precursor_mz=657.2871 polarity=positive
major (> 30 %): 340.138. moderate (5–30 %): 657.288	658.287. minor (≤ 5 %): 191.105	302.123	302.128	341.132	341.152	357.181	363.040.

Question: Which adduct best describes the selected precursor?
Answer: [2M+Na]+
Question: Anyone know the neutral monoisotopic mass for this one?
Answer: 317.1488
Question: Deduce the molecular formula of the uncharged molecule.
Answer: C15H19N5O3
Question: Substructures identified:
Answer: amide, methoxy, pyrrolidine
Question: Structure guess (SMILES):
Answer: COC1CC(c2ncn[nH]2)N(C(=O)c2noc3c2CCCC3)C1
Question: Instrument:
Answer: Bruker timsTOF Pro 2
Question: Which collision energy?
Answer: 20 eV
Question: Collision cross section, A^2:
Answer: 254.2
